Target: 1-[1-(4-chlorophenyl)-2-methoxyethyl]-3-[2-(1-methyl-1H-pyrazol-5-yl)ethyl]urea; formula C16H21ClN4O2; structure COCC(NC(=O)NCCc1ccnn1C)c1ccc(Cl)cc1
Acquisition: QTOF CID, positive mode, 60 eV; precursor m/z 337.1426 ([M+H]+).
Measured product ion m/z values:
moderate [5-30%]: m/z 77.039 / 95.061 / 97.077 / 103.054 / 105.071 / 115.055 / 116.062 / 119.050 / 125.016 / 139.031
intense [above 30% of base peak]: m/z 91.055 / 101.039 / 102.047 / 109.077 / 134.073 / 137.016
Collision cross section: 174.0
